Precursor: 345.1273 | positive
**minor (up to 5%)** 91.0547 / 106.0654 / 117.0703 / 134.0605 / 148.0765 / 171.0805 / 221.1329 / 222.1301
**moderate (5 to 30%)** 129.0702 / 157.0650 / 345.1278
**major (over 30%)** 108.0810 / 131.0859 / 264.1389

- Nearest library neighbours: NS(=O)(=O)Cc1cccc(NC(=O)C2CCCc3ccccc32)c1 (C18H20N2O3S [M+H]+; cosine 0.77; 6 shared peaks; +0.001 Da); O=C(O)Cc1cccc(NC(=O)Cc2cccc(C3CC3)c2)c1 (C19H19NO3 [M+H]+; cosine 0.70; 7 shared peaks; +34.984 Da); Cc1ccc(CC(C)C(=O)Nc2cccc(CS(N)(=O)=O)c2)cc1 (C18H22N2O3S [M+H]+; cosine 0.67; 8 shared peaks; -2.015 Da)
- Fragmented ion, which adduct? [M+H]+
- Mass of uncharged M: 344.1195
- Formulas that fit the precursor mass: C8H16ClF3N10 (+0.1 ppm), C16H14F2N6O (+0.9 ppm), C18H20N2O3S (+1.6 ppm), C15H18F2N2O5 (+4.8 ppm); 82 CHNOPSFCl formulas within 10 ppm
- What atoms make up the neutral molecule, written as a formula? C18H20N2O3S
- Exercise: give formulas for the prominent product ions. 264.1389 C18H18NO+, 157.0650 C11H9O+, 134.0605 C8H8NO+, 131.0859 C10H11+, 129.0702 C10H9+, 117.0703 C9H9+, 108.0810 C7H10N+
- Which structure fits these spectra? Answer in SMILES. c1(NC(=O)CC2CCc3ccccc32)cccc(CS(N)(=O)=O)c1
- MS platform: Bruker timsTOF Pro 2
- Energy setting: 20 eV
- CCS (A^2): 178.6
